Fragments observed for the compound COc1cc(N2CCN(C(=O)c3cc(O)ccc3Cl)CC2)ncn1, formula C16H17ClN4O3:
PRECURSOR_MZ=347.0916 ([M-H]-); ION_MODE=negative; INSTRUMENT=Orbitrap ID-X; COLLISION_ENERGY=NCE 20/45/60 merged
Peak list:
strong (>30%): 347.092 [C16H16ClN4O3-]
medium (5-30%): 136.051 [C6H6N3O-] 41.998 [CNO-] 159.032 162.067 [C8H8N3O-]
weak (<5%): 160.040 [C9H6NO2-] 109.028 124.051 [C5H6N3O-] 150.067 [C7H8N3O-] 196.017 [C9H7ClNO2-]
